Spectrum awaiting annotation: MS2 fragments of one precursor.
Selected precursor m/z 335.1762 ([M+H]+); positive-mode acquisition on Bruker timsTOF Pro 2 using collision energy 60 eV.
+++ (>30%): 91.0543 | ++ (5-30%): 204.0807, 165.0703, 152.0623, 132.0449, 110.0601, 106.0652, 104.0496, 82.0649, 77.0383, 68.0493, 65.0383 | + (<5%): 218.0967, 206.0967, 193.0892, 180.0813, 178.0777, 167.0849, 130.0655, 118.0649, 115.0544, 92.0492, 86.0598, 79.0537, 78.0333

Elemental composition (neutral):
C21H22N2O2
Proposed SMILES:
Cc1noc(C)c1CCC(=O)Nc1ccccc1Cc1ccccc1
